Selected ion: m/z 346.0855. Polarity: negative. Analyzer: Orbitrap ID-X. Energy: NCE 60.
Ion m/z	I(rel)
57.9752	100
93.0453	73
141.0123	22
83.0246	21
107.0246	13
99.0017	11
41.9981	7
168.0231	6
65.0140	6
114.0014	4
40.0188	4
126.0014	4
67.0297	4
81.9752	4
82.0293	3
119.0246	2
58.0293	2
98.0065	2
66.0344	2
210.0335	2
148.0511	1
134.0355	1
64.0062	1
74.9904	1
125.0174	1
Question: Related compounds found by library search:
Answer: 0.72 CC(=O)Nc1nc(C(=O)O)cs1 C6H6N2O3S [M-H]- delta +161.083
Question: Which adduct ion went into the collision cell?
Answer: [M-H]-
Question: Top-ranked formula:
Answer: C16H17N3O4S
Question: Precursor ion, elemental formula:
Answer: C16H16N3O4S-
Question: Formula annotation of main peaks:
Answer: 168.0231 C6H6N3OS-, 141.0123 C5H5N2OS-, 114.0014 C4H4NOS-, 99.0017 C3H3N2S-, 41.9981 CNO-
Question: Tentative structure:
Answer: COc1ccc2c(c1)OCCN(C(=O)c1csc(NC(C)=O)n1)C2
